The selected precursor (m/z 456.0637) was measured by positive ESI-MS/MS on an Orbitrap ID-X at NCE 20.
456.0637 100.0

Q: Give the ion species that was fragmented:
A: [M+H]+
Q: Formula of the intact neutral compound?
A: C18H17BrF3N5O
Q: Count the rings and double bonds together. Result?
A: 11
